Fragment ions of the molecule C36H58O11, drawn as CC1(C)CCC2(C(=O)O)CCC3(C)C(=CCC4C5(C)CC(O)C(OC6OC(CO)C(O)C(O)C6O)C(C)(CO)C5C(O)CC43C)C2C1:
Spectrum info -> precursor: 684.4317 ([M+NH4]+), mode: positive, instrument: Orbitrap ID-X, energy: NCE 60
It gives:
95.0852 55 C7H11+
105.0695 57 C8H9+
119.0852 100 C9H11+
133.1009 65 C10H13+
145.1010 65 C11H13+
159.1166 66 C12H15+
187.1480 64 C14H19+
189.1636 70 C14H21+
